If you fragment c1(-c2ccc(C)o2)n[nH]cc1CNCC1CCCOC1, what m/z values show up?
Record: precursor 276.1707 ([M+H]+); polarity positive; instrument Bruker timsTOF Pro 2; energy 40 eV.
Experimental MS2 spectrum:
m/z: 161.072 | i: 100 | label: C9H9N2O+; m/z: 133.077 | i: 76 | label: C8H9N2+; m/z: 106.066 | i: 42; m/z: 116.051 | i: 21; m/z: 119.061 | i: 16 | label: C7H7N2+; m/z: 118.053 | i: 13 | label: C7H6N2+; m/z: 79.054 | i: 12 | label: C6H7+; m/z: 132.045 | i: 8 | label: C8H6NO+; m/z: 134.060 | i: 7; m/z: 132.069 | i: 7 | label: C8H8N2+; m/z: 143.061 | i: 6 | label: C9H7N2+; m/z: 77.039 | i: 5
